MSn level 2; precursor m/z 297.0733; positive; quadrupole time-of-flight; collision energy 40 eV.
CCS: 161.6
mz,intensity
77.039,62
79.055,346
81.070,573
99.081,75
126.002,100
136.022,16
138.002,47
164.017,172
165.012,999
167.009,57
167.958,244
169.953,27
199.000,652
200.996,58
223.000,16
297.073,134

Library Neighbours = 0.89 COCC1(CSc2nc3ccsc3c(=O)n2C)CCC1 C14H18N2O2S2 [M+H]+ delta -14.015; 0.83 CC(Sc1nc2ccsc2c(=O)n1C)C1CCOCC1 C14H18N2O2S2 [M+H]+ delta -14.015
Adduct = [M+H]+
Candidate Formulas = C12H16Cl2F2N2 (+0.6 ppm), C13H16N2O2S2 (+2.4 ppm), C10H14F6OS (-3.1 ppm), C9H17Cl2F3N2O (-3.3 ppm), C18H13FOS (-3.7 ppm); 59 CHNOPSFCl formulas within 10 ppm
Formula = C13H16N2O2S2
Fragments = 199.000 C7H7N2OS2+; 165.012 C7H5N2OS+; 81.070 C6H9+
Smiles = Cn1c(SCC2CCCCO2)nc2ccsc2c1=O
